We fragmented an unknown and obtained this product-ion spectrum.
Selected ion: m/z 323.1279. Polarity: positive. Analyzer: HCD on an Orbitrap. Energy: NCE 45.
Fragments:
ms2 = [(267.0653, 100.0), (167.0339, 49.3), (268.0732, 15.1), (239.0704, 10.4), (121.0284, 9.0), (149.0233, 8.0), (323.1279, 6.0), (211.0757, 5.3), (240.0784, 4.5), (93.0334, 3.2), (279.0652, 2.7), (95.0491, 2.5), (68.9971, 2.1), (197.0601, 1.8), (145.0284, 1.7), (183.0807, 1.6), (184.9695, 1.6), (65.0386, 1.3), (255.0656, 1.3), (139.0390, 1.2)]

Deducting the [M+H]+ adduct from the precursor gives 323.1279 - 1.0073 = 322.1206 Da.
Against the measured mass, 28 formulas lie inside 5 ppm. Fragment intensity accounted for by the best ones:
C11H20FN4O4P 0.0 ppm, 88%
C20H18O4 +0.4 ppm, 99%
C18H20F2OS +1.0 ppm, 90%
C10H16F2N6O4 +1.6 ppm, 92%
C8H18F4N6OS +2.3 ppm, 79%
Record: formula C20H18O4; mass accuracy +0.4 ppm; RDBE 12; chosen by fragment support.
Main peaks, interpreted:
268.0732 C16H12O4+, loss of C4H7
267.0653 C16H11O4+, loss of butene (C4H8)
240.0784 C15H12O3+, loss of C5H7O
239.0704 C15H11O3+, loss of C5H8O
211.0757 C14H11O2+, loss of C6H8O2
93.0334 C6H5O+, loss of C14H14O3
Proposed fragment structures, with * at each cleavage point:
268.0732 *Cc1cc2c(=O)cc(-c3ccc(O)cc3)oc2cc1O
267.0653 *Cc1cc2c(=O)cc(-c3ccc(O)cc3)oc2cc1O
211.0757 *c1cc(=O)c2cc(CC=C(C)C)c(*)cc2o1
93.0334 *c1ccc(O)cc1
Here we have Licoflavone A, C20H18O4, whose SMILES is CC(C)=CCc1cc2c(=O)cc(-c3ccc(O)cc3)oc2cc1O.
Identify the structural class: Phenylpropanoids and polyketides > Flavonoids > Flavones
